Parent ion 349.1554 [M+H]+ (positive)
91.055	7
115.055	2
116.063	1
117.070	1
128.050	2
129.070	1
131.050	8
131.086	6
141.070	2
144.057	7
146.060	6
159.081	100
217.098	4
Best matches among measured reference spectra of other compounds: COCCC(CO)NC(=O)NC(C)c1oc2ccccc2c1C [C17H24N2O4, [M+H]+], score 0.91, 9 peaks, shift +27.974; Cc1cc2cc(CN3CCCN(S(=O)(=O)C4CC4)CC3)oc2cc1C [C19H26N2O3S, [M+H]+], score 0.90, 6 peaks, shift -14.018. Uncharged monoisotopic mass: 348.1474. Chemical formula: C21H20N2O3. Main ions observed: 159.081 C11H11O+, 144.057 C10H8O+, 131.050 C9H7O+. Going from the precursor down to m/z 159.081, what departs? C10H10N2O2. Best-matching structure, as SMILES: Cc1c(C(C)NC(=O)C2CC(=O)Nc3ccccc32)oc2ccccc12. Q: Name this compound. N-[1-(3-methyl-1-benzofuran-2-yl)ethyl]-2-oxo-1,2,3,4-tetrahydroquinoline-4-carboxamide. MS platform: Bruker timsTOF Pro 2. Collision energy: 20/40/60 eV combined. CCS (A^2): 179.5.
